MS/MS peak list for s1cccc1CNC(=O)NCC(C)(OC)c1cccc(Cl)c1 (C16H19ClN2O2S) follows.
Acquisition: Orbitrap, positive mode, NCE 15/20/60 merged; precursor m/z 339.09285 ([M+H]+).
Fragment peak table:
strong (>30%): 307.06672 [C15H16ClN2OS+] 168.05731 [C9H11ClN+] 97.01032 [C5H5S+] 85.03940 [C3H5N2O+]
medium (5-30%): 223.06329 [C11H12ClN2O+] 151.03061 [C9H8Cl+] 139.03065 [C8H8Cl+] 116.06171 [C9H8+] 115.05386 [C9H7+]
weak (<5%): 133.08824 [C9H11N+] 103.05385 [C8H7+] 56.04922 [C3H6N+]
